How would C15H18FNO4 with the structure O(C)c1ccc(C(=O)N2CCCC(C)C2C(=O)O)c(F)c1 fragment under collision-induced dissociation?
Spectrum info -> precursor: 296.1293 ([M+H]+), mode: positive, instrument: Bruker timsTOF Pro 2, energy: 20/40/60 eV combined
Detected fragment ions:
<mz>153.036 110.017 95.030 250.124 77.039</mz>
<height>100.0 11.2 7.8 3.1 2.7</height>
